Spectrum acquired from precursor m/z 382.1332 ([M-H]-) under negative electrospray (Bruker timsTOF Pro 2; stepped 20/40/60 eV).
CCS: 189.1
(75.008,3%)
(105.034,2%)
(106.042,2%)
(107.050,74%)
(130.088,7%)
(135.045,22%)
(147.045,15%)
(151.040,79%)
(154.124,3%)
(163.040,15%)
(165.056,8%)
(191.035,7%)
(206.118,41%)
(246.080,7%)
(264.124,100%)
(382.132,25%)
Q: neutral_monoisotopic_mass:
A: 383.1403
Q: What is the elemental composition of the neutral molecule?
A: C18H25NO6S
Q: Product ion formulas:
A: 264.124 C14H18NO4-, 206.118 C12H16NO2-, 165.056 C9H9O3-, 163.040 C9H7O3-, 151.040 C8H7O3-, 147.045 C9H7O2-, 135.045 C8H7O2-, 107.050 C7H7O-
Q: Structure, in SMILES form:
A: C1CC(N(CC(C)C)C(=O)COC(=O)c2cc(C)ccc2O)CS1(=O)=O
